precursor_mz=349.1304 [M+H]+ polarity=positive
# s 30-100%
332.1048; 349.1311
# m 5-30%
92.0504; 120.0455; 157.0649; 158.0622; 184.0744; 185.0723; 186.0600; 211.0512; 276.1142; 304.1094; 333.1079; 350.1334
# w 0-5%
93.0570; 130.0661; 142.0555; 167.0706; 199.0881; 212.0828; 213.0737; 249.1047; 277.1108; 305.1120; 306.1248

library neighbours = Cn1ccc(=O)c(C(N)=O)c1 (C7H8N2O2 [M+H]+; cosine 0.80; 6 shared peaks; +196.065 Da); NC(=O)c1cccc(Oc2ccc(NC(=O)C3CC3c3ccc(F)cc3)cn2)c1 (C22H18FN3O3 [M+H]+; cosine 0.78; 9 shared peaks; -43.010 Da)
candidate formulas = C16H25FO3S2 (+0.6 ppm), C19H16N4O3 (+2.5 ppm), C12H24F3N2O2PS (-4.9 ppm), C10H23F2N4O3PS (+10.0 ppm); 88 CHNOPSFCl formulas within 10 ppm
formula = C19H16N4O3
precursor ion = C19H17N4O3+
fragments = 332.1048 C19H14N3O3+; 304.1094 C18H14N3O2+; 185.0723 C11H9N2O+; 120.0455 C7H6NO+; 92.0504 C6H6N+
neutral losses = H3N (ammonia) to 332.1048; CH3NO (formamide (or NH3 + CO)) to 304.1094
smiles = Cc1ccc(C(=O)Nc2ccc(Oc3cccc(C(N)=O)c3)nc2)cn1
instrument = Bruker timsTOF Pro 2
collision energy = 20/40/60 eV combined
ccs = 176.0
